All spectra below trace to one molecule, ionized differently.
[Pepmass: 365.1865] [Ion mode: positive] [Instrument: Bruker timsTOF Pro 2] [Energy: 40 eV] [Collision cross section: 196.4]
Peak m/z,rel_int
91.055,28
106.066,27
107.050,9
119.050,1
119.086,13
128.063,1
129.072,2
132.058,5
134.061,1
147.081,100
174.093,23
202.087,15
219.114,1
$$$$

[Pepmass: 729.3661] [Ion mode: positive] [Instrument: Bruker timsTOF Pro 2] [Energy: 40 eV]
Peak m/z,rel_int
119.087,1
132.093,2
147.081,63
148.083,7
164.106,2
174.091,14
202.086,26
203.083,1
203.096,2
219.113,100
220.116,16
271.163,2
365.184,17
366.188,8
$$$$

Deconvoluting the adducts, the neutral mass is 364.1792 from 365.1865 as [M+H]+, 364.1794 from 729.3661 as [2M+H]+.
Question: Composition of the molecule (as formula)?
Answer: C22H24N2O3
Question: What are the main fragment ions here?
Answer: from the [M+H]+ precursor, 202.087 C12H12NO2+; 174.093 C11H12NO+; 147.081 C10H11O+; 106.066 C7H8N+; 91.055 C7H7+
Question: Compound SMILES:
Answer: c12ccccc1C(NC(=O)Cc1ccc(NC(=O)C3CC3)cc1)CCCO2
Question: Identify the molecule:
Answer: N-(4-{[(2,3,4,5-tetrahydro-1-benzoxepin-5-yl)carbamoyl]methyl}phenyl)cyclopropanecarboxamide
